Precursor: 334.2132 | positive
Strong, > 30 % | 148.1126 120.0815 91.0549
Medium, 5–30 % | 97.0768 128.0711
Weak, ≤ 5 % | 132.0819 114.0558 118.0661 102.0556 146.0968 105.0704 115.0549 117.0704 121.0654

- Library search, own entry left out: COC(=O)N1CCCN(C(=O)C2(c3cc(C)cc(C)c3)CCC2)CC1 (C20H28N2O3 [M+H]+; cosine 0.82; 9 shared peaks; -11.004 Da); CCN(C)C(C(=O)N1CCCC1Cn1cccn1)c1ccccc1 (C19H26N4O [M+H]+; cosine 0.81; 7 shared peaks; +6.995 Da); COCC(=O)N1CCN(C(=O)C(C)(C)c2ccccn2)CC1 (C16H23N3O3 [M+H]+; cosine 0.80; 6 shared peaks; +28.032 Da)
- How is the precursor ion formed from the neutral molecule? [M+H]+
- Monoisotopic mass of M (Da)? 333.2052
- What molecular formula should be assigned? C18H27N3O3
- What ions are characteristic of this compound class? 91.0549 = benzyl/tropylium
- Predicted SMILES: CCN(C)C(C(=O)N1CCCN(C(=O)OC)CC1)c1ccccc1
- MS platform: Bruker timsTOF Pro 2
- CE: 60 eV
- Collision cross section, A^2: 172.5
